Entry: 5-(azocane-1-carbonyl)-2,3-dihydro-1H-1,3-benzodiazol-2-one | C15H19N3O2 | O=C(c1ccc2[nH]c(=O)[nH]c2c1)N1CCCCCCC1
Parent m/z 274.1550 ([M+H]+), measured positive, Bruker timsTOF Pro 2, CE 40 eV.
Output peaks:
105.045 [7] C6H5N2+
112.112 [3] C7H14N+
133.040 [37] C7H5N2O+
135.055 [2] C7H7N2O+
161.035 [100] C8H5N2O2+
CCS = 166.6
